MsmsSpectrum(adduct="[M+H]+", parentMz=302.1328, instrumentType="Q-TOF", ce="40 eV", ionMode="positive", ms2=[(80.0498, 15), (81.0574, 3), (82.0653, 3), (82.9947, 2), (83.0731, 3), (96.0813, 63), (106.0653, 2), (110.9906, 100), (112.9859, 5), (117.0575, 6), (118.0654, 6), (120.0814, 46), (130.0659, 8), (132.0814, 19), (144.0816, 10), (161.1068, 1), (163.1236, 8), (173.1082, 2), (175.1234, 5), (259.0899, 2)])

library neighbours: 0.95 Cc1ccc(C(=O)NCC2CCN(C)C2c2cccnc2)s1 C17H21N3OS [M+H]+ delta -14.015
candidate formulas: C16H19N3OS (+2.1 ppm), C15H21ClFNO2 (+3.4 ppm), C18H17F2NO (-7.6 ppm), C9H20FN3O7 (-10.0 ppm); 34 CHNOPSFCl formulas within 10 ppm
formula: C16H19N3OS
fragments: 120.0814 C8H10N+; 110.9906 C5H3OS+; 96.0813 C6H10N+
smiles: CN1CCC(CNC(=O)c2cccs2)C1c1cccnc1
